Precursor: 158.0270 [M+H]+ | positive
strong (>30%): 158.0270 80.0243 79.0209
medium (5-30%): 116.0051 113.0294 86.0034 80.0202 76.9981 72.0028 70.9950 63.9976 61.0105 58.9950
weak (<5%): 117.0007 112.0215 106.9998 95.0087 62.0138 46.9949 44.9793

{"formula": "C6H7NO2S", "fragments": "113.0294 C5H7NS+", "groups": "carboxylic acid, thiazole", "smiles": "Cc1ncc(CC(=O)O)s1", "instrument": "Orbitrap ID-X, MSn scans merged into one pseudo-MS2", "collision_energy": "merged NCE 15/20/40/45/60"}
